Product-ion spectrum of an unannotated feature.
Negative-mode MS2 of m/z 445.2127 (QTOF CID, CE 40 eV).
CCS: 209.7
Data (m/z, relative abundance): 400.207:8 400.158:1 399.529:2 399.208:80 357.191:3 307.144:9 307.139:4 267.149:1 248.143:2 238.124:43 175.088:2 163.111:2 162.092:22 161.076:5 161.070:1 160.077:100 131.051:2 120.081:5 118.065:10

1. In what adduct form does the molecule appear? [M+HCOO]-
2. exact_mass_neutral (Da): 400.2151
3. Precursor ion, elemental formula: C27H29N2O4-
4. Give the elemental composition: C26H28N2O2
5. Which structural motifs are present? amide; benzene ring
6. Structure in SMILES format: CC(=O)Nc1cccc(C(C)N(Cc2ccccc2)C(=O)CCc2ccccc2)c1
